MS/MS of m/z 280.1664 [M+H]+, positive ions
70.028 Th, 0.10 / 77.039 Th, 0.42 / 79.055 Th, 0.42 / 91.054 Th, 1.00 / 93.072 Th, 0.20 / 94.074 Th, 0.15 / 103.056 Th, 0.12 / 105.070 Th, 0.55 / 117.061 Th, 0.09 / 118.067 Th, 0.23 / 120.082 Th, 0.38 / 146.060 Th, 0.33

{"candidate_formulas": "C14H21N3O3 (+3.0 ppm), C12H18FN7 (-5.9 ppm), C8H22N7O2P (+6.7 ppm), C11H25N3O3S (-9.1 ppm), C9H19F2N7O (-10.0 ppm); 12 CHNOPSFCl formulas within 10 ppm", "formula": "C14H21N3O3", "fragments": "105.070 C8H9+, 91.054 C7H7+, 77.039 C6H5+", "diagnostic_ions": "91.054 = benzyl/tropylium, 77.039 = phenyl", "smiles": "CCOCc1ccccc1CNC(=O)NCCC(N)=O", "instrument": "Bruker timsTOF Pro 2", "collision_energy": "60 eV", "ccs": "161.9"}
